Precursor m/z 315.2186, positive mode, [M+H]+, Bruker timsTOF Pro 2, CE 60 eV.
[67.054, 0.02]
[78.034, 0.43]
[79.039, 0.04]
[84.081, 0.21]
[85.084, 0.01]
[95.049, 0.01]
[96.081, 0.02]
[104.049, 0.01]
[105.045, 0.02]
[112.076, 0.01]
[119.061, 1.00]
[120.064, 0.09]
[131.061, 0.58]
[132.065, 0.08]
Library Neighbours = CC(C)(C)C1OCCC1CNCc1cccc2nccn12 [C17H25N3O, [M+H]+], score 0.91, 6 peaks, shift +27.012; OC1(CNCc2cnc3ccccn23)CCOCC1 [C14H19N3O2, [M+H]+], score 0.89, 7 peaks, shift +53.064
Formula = C18H26N4O
Smiles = C(NC1(C(=O)NCC(C)C)CCCC1)c1cnc2ccccn12
Name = 1-[({imidazo[1,2-a]pyridin-3-yl}methyl)amino]-N-(2-methylpropyl)cyclopentane-1-carboxamide
